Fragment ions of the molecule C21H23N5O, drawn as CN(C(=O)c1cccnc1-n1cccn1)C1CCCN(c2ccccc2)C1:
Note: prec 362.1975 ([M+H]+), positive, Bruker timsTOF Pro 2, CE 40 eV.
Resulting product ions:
104.051=2 C7H6N+
117.047=2 C7H5N2+
132.082=7 C9H10N+
158.098=7 C11H12N+
160.113=41 C11H14N+
172.051=100 C9H6N3O+
